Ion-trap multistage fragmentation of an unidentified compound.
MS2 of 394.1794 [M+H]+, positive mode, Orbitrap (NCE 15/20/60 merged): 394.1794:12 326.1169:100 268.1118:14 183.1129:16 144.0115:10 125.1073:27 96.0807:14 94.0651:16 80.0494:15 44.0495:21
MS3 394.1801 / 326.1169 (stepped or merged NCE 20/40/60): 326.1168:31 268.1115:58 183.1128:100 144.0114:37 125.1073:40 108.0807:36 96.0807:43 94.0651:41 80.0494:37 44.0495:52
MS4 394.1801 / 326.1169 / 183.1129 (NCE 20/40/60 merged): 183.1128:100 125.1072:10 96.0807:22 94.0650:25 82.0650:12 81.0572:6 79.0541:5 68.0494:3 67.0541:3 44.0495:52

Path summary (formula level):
C19H28N3O4S+, minus C5H8 gives C14H20N3O4S+, minus C5H5NO2S gives C9H15N2O2+
Formula	C19H27N3O4S
Smiles	CC12CN(C(=O)COC3CCCC3)CC1CN(S(=O)(=O)c1cccnc1)C2
